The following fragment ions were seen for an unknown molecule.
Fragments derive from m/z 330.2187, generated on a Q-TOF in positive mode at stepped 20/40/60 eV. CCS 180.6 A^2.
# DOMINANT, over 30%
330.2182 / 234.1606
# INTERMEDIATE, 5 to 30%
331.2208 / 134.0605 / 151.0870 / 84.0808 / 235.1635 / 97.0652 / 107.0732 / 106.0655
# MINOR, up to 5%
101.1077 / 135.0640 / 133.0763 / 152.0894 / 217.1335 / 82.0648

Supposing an [M+H]+ ion, M works out to 330.2187 - 1.0073 = 329.2114 Da.
My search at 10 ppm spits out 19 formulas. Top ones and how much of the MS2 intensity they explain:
C9H28FN9OS -2.2 ppm, 48%
C19H27N3O2 +3.3 ppm, 78%
C9H25F2N9O2 +4.5 ppm, 54%
C14H28ClN7 +5.9 ppm, 50%
C12H24FN9O +8.0 ppm, 78%
Fragment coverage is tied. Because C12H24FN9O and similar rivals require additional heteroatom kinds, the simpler C19H27N3O2 is chosen (+3.3 ppm; RDBE 8).
Formulas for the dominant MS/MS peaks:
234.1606 C13H20N3O+, loss of C6H8O
151.0870 C8H11N2O+, loss of C11H17NO
134.0605 C8H8NO+, loss of C11H20N2O
107.0732 C7H9N+, loss of C12H19N2O2
106.0655 C7H8N+, loss of C12H20N2O2
101.1077 C5H13N2+, loss of C14H15NO2
97.0652 C6H9O+, loss of C13H19N3O
84.0808 C5H10N+, loss of C14H18N2O2; tetrahydropyridinium (piperidine type)
Substructures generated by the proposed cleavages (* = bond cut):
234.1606 *N1CCC(NC(=O)Cc2cncc(C)c2)CC1
151.0870 *NC(=O)Cc1cncc(C)c1
134.0605 *C(=O)Cc1cncc(C)c1
107.0732 *Cc1cncc(C)c1
Solution: rac-N-{1-[(1R,2R)-2-ethylcyclopropanecarbonyl]piperidin-4-yl}-2-(5-methylpyridin-3-yl)acetamide (C19H27N3O2), SMILES CCC1CC1C(=O)N1CCC(NC(=O)Cc2cncc(C)c2)CC1.
